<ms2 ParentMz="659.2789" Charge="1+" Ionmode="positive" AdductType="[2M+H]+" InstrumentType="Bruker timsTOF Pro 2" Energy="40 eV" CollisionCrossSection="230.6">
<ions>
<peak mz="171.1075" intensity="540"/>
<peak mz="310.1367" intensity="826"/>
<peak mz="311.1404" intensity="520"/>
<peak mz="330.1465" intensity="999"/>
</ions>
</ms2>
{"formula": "C15H18F3N3O2", "precursor_ion": "C30H37F6N6O4+", "smiles": "COc1ccc(NC(=O)N2CCC(C3CC3)C2)c(C(F)(F)F)n1"}
